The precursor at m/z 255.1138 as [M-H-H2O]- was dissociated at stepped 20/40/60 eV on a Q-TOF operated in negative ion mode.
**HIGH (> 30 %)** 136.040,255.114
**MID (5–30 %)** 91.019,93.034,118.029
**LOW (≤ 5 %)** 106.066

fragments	136.040 C7H6NO2-; 118.029 C7H4NO-; 93.034 C6H5O-; 91.019 C6H3O-
formula	C15H18N2O3
rdbe	8
groups	amide, phenol, benzene ring
smiles	CC(=O)N1CC(C(=O)NC2CCc3c(O)cccc32)C1
